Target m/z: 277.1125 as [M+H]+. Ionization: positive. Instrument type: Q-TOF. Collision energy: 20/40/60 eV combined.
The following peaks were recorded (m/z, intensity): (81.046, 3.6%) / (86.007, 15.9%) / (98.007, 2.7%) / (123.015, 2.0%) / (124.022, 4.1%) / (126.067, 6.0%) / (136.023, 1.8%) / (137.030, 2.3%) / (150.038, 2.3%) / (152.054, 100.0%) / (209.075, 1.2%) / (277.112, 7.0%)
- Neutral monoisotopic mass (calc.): 276.1045
- Assign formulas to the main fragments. 152.054 C8H10NS+, 126.067 C5H8N3O+, 124.022 C6H6NS+, 86.007 C3H4NS+, 81.046 C4H5N2+
- Chemical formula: C13H16N4OS
- Total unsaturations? 8
- What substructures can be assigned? amide, pyrazole, thiazole
- Putative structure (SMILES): c1ccn(CC(=O)NC2(c3nccs3)CCCC2)n1
